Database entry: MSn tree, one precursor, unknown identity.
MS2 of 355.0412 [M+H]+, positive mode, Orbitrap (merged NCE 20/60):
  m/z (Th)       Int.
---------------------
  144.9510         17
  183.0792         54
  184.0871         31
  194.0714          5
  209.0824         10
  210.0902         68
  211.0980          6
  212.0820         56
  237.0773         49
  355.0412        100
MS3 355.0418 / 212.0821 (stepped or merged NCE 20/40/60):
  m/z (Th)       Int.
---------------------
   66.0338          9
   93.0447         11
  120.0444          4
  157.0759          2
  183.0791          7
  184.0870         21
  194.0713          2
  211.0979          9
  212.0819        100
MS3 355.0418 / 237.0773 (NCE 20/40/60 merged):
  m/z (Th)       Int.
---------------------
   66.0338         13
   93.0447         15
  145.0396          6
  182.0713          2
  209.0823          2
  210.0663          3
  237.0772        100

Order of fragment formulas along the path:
C17H12ClN4OS+, minus C4H3ClS gives C13H9N4O+
- Which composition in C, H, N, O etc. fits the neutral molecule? C17H11ClN4OS
- Connectivity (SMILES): O=C(Nc1ccc(-c2nc3ccncc3[nH]2)cc1)c1cc(Cl)cs1
